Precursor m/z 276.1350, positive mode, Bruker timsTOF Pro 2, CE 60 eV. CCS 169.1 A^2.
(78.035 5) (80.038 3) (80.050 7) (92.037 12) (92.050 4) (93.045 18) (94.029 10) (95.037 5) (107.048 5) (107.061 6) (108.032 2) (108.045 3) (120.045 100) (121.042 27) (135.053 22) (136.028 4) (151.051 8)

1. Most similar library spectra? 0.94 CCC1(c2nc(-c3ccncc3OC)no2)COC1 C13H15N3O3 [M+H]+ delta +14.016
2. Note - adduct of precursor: [M+H]+
3. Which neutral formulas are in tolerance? C14H17N3O3 (+2.7 ppm), C12H22NO4P (-3.3 ppm), C12H19F2N3S (+3.4 ppm), C10H21F3NO2P (+5.5 ppm), C8H19F2N3O5 (-5.6 ppm); 17 CHNOPSFCl formulas within 10 ppm
4. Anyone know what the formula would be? C14H17N3O3
5. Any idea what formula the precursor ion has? C14H18N3O3+
6. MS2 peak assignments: 121.042 C6H5N2O+, 120.045 C7H6NO+, 94.029 C5H4NO+, 93.045 C5H5N2+, 92.037 C5H4N2+
7. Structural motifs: methoxy; pyridine
8. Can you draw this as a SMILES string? COCC1(Cc2nc(-c3ccncc3OC)no2)CC1
9. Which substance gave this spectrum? 3-methoxy-4-(5-{[1-(methoxymethyl)cyclopropyl]methyl}-1,2,4-oxadiazol-3-yl)pyridine
